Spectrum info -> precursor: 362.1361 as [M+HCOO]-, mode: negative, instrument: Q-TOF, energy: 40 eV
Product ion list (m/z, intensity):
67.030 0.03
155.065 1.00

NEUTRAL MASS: 317.1373
FORMULA: C14H21F2N3OS
FRAGMENTS: 155.065 C7H11N2S-
NAME: 1-(4,4-difluorocyclohexyl)-3-[1-(2-ethyl-1,3-thiazol-4-yl)ethyl]urea
SMILES: CCc1nc(C(C)NC(=O)NC2CCC(F)(F)CC2)cs1
